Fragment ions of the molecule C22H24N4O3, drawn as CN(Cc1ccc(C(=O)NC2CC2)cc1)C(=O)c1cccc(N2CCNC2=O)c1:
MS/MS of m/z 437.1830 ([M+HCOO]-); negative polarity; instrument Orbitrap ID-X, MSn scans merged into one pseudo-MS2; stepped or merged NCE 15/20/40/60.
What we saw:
41.9983 (100, CNO-), 44.9977 (83), 391.1777 (76, C22H23N4O3-)
